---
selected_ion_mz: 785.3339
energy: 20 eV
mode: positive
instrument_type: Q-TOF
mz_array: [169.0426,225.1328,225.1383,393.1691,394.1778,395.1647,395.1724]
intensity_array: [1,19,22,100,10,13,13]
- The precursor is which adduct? [2M+H]+
- Formula: C19H25ClN4O3
- Which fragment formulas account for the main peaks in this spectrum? 393.1691 C19H26ClN4O3+
- Functional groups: methoxy; secondary amine; benzene ring; pyrrolidine; pyrimidine; aryl chloride
- Tentative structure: COc1ccc(C(C)NC2CCN(c3cc(=O)n(C)c(=O)n3C)C2)c(Cl)c1
